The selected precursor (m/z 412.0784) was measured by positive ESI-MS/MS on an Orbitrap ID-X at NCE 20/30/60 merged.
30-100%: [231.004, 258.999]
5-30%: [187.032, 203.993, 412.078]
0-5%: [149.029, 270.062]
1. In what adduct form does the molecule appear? [M+H]+
2. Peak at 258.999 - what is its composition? C12H7N2OS2+
3. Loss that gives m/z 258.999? C8H11NO2
4. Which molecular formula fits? C20H17N3O3S2
5. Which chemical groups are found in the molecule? amide, methoxy, aniline nitrogen, benzene ring, pyridine, thiophene
6. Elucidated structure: COc1ccc(OC)c(NC(=O)c2sc3nc(-c4cccs4)ccc3c2N)c1
7. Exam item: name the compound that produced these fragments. 3-amino-N-(2,5-dimethoxyphenyl)-6-(2-thienyl)thieno[2,3-b]pyridine-2-carboxamide
